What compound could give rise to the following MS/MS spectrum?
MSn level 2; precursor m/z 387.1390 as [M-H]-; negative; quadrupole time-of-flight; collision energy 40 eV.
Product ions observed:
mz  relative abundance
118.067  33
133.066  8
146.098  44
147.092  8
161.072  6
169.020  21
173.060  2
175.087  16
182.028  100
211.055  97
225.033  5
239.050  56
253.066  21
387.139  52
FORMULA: C20H24N2O4S
SMILES: c12cc(OCC(=O)N(C)C(C)c3ccc(S(N)(=O)=O)cc3)ccc1CCC2
